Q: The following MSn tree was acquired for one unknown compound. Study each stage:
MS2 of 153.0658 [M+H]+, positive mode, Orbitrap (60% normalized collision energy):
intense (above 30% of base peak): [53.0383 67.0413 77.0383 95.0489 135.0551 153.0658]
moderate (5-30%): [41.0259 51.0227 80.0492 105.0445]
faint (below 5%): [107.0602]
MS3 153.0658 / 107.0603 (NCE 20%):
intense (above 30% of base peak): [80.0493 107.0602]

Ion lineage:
C7H9N2O2+, minus CH2O2 gives C6H7N2+
formula	C7H8N2O2
smiles	O=C(O)c1n[nH]c2c1CCC2
